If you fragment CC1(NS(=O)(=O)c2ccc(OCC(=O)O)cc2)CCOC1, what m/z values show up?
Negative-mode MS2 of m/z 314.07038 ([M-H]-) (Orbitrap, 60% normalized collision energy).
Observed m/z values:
* productMz = 63.96195 int = 0.04
* productMz = 92.02627 int = 0.05
* productMz = 93.03403 int = 1.00
* productMz = 108.02123 int = 0.26
* productMz = 155.98808 int = 0.07
